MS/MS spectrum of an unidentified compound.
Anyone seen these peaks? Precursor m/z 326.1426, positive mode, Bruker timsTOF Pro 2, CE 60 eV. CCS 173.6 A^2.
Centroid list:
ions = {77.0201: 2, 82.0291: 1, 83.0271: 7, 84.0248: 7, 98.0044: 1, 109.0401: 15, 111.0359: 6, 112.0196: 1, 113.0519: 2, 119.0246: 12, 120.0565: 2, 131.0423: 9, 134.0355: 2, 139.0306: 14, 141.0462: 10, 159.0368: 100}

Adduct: [M+H]+
Precursor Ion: C14H18F2N5O2+
Formula: C14H17F2N5O2
Rdbe: 8
Smiles: Cc1noc(C2CCN(C(=O)c3cnn(C)c3C(F)F)CC2)n1
